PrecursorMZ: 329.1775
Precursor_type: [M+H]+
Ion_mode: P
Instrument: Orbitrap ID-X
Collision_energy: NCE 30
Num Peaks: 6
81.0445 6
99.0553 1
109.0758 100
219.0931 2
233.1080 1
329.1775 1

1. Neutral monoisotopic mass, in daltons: 328.1699
2. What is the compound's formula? C18H21FN4O
3. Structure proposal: CCn1nccc1CN1CCC(c2noc3cc(F)ccc23)CC1
